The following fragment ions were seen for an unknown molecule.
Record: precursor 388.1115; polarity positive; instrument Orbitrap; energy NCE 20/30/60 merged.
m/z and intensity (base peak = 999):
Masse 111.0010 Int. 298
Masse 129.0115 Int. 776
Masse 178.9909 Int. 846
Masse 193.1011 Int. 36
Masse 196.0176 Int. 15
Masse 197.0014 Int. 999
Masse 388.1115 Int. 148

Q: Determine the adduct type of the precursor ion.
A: [M+H]+
Q: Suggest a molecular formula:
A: C22H17N3O2S
Q: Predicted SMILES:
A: C1(c2ccccc2)CN(C(=O)c2cnc3sccn3c2=O)Cc2ccccc21
